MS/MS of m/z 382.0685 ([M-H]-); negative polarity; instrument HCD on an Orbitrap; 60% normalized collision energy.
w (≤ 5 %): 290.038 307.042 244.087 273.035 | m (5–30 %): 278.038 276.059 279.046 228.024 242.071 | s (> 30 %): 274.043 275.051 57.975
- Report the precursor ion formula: C19H16N3O2S2-
- Elemental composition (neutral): C19H17N3O2S2
- Total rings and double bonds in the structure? 13
- Structure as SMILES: CC(C)S(=O)(=O)c1ccc2nccc(Nc3ccc4scnc4c3)c2c1
